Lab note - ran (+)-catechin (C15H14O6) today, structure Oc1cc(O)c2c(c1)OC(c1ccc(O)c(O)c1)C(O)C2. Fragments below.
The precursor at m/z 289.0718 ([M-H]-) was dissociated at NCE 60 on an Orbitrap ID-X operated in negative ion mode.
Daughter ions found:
dominant (30-100%) | 111.031 / 109.029 / 123.045 / 44.998
intermediate (5-30%) | 57.034 / 97.029 / 95.050 / 137.024 / 125.024 / 83.013 / 122.037 / 93.034 / 121.029 / 81.034 / 159.044 / 151.040 / 139.040 / 135.045
